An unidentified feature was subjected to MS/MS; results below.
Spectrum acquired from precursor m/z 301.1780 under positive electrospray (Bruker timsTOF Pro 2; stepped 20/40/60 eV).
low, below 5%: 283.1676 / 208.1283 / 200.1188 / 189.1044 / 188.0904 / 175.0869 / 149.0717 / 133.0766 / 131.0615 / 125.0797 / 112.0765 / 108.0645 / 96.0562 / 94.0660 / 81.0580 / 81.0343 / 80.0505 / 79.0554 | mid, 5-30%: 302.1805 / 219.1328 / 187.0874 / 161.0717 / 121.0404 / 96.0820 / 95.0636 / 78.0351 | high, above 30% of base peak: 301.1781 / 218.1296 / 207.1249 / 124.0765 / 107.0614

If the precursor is [M+H]+, then M = 301.1780 - 1.0073 = 300.1707 Da.
Q: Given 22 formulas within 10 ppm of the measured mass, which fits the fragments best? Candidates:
C13H25N4O2P -2.6 ppm, 52%
C15H20N6O +2.9 ppm, 71%
C10H26FN4O3P -6.4 ppm, 61%
Formula C15H20N6O matches the most product ion signal (+2.9 ppm, 9 rings plus double bonds).
Identify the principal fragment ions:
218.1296 C12H16N3O+, loss of C3H5N3
207.1249 C10H15N4O+, loss of C5H6N2
187.0874 C11H11N2O+, loss of C4H10N4
161.0717 C9H9N2O+, loss of C6H12N4
124.0765 C7H10NO+, loss of C8H11N5
121.0404 C6H5N2O+, loss of C9H16N4
107.0614 C6H7N2+, loss of C9H14N4O
96.0820 C6H10N+, loss of C9H11N5O
78.0351 C5H4N+, loss of C10H17N5O
The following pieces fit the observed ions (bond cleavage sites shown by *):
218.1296 *CN1CCCC(C(=O)Nc2ccccn2)C1
207.1249 *C(=O)C1CCCN(Cc2ncnn2C)C1
187.0874 *CCCC(C*)C(=O)Nc1ccccn1
124.0765 *CN1CCCC(C(*)=O)C1
Pretty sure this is 1-[(1-methyl-1H-1,2,4-triazol-5-yl)methyl]-N-(pyridin-2-yl)piperidine-3-carboxamide, C15H20N6O, SMILES Cn1ncnc1CN1CCCC(C(=O)Nc2ccccn2)C1.
